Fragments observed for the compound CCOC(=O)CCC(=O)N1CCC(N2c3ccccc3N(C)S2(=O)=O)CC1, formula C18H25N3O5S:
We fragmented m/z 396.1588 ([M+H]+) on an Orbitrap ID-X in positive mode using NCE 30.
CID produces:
**less abundant, 5-30%** 101.0230 [C4H5O3+],129.0543 [C6H9O3+],119.0601 [C7H7N2+],269.1284 [C16H17N2O2+]
**abundant, >30%** 187.1228 [C12H15N2+],350.1162 [C16H20N3O4S+],286.1550 [C16H20N3O2+],159.0914 [C10H11N2+]
